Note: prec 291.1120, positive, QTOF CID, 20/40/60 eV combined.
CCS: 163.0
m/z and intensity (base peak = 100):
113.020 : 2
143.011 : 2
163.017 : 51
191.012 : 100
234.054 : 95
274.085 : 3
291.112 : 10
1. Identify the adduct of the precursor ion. [M+H]+
2. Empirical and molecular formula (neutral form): C13H14F4N2O
3. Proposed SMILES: FC(F)(F)c1cccc(C(=O)NCCNC2CC2)c1F
